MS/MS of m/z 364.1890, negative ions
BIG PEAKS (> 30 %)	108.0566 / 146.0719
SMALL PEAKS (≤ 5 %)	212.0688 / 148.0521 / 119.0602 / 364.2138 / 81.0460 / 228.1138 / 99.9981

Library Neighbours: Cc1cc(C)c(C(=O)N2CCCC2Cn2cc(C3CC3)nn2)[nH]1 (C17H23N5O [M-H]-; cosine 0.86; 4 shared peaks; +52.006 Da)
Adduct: [M-H]-
Neutral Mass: 365.1964
Formula: C19H23N7O
Smiles: Cc1cc2ncc(C(=O)N3CCCC3Cn3cc(C4CC4)nn3)c(C)n2n1
Instrument: Bruker timsTOF Pro 2
Collision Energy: 40 eV
Ccs: 188.4
